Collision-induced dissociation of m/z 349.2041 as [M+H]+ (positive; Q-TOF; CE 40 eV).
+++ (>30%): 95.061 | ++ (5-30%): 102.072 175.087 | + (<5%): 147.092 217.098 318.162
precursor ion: C18H26FN4O2+
formula: C18H25FN4O2
groups: amide, tertiary amine, pyrrolidine, furan, pyrazole
smiles: CN(CC1CC(F)CN1Cc1ccnn1C)C(=O)CCc1ccoc1
